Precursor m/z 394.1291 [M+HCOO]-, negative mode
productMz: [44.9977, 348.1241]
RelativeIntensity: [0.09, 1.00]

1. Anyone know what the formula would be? C21H19NO4
2. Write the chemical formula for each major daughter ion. 348.1241 C21H18NO4-
3. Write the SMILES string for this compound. Cc1ccc(C(=O)C(C)Oc2cccc(NC(=O)c3ccco3)c2)cc1
4. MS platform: Orbitrap ID-X
5. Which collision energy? NCE 15
